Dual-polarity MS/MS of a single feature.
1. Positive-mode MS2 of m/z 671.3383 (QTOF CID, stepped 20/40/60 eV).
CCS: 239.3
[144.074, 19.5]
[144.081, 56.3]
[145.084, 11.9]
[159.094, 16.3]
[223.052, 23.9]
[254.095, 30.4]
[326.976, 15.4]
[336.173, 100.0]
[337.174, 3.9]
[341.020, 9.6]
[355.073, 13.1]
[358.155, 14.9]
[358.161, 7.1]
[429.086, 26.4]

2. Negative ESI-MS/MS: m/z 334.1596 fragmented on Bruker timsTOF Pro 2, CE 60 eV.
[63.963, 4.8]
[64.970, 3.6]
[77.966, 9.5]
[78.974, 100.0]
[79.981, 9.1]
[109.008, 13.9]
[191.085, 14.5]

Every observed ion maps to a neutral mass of 335.1655 from 671.3383 as [2M+H]+, 335.1669 from 334.1596 as [M-H]-.
1. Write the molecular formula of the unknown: C17H25N3O2S
2. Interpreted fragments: from the [2M+H]+ precursor, 336.173 C17H26N3O2S+, 254.095 C11H16N3O2S+, 159.094 C7H15N2S+, 144.081 C10H10N+
3. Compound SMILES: CN(C1CCCCC1)S(=O)(=O)NCCc1c[nH]c2ccccc12
4. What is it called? [cyclohexyl(methyl)sulfamoyl][2-(1H-indol-3-yl)ethyl]amine
